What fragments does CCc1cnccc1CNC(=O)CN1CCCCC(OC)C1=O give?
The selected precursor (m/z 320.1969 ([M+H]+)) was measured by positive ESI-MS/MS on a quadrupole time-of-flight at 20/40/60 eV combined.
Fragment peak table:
93.0579:3[C6H7N+] 94.0656:3[C6H8N+] 96.0814:19[C6H10N+] 98.0970:28[C6H12N+] 106.0657:4[C7H8N+] 108.0814:3[C7H10N+] 118.0657:10[C8H8N+] 119.0630:8 120.0790:7 121.0785:6[C7H9N2+] 128.1076:50[C7H14NO+] 134.0934:5 135.0926:9[C8H11N2+] 136.0998:7[C8H12N2+] 137.1079:7[C8H13N2+] 156.1026:45[C8H14NO2+] 177.1030:7[C10H13N2O+] 184.0976:100[C9H14NO3+] 260.1766:5[C15H22N3O+] 320.1975:66[C17H26N3O3+]
Ion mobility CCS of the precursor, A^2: 178.5
